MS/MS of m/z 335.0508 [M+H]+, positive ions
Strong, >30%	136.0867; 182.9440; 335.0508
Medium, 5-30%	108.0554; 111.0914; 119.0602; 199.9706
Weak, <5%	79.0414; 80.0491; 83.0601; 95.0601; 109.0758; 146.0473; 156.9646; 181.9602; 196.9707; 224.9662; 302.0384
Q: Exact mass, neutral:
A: 334.0429
Q: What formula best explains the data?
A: C14H15BrN4O
Q: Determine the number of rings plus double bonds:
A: 9
Q: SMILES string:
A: CCn1ncc(C=NNC(=O)c2cccc(Br)c2)c1C
Q: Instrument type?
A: Orbitrap ID-X
Q: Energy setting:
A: NCE 30%
